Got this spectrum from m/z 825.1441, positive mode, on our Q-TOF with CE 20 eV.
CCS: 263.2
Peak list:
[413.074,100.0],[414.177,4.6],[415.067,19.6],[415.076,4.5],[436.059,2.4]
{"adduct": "[2M+H]+", "formula": "C19H16N4O3S2", "fragments": "413.074 C19H17N4O3S2+"}
